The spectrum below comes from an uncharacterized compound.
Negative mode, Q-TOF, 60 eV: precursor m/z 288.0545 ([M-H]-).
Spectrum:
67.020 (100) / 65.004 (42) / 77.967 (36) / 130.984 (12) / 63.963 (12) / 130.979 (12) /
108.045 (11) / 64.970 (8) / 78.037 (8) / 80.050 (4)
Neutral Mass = 289.0620
Fragments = 108.045 C6H6NO-, 80.050 C5H6N-, 78.037 C2H8NS-, 77.967 NO2S-, 67.020 C4H3O-, 65.004 C4HO-, 64.970 HO2S-, 63.963 O2S-
Formula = C11H15NO6S
Smiles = c1ccc(S(=O)(=O)N2CCCC2(COC)C(=O)O)o1
